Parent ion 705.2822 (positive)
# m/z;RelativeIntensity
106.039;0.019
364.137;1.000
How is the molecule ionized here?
[2M+Na]+
What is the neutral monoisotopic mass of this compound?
341.1463
What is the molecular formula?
C15H18F3N5O
Top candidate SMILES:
COC1CC(c2nncn2C)N(Cc2ccc(C(F)(F)F)cn2)C1
Which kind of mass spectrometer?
Bruker timsTOF Pro 2
Energy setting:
60 eV
CCS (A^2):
247.8
